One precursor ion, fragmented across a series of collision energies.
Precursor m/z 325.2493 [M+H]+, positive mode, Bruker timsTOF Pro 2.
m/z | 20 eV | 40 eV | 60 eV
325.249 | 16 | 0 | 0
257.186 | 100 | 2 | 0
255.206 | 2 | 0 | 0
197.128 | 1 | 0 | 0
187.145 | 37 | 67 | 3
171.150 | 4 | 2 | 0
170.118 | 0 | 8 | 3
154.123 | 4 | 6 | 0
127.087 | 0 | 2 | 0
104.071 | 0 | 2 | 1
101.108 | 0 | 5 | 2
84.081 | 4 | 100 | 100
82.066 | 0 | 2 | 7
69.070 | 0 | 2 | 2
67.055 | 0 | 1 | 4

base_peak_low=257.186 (C13H25N2O3+); base_peak_high=84.081 (C5H10N+)
{"fragments": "257.186 C13H25N2O3+; 187.145 C9H19N2O2+; 84.081 C5H10N+", "formula": "C18H32N2O3", "smiles": "CCCC(=O)N1CCC(NC(=O)C(CC)OC2CCCC2)CC1"}
